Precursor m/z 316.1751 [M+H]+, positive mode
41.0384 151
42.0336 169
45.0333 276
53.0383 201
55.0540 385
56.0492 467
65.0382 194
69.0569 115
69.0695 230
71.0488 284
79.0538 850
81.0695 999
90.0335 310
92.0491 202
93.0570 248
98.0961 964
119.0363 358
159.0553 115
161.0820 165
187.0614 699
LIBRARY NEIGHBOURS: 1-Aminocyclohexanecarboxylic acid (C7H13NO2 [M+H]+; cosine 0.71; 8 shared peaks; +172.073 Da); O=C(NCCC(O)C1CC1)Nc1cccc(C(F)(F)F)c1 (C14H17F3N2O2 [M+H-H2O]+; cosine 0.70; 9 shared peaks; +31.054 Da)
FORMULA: C16H21N5O2
FRAGMENTS: 98.0961 C6H12N+; 81.0695 C6H9+; 79.0538 C6H7+
GROUPS: methoxy, urea, benzene ring
SMILES: COCCC1(CNC(=O)Nc2cccc(-n3ccnn3)c2)CC1
INSTRUMENT: Orbitrap ID-X
COLLISION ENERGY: NCE 60%
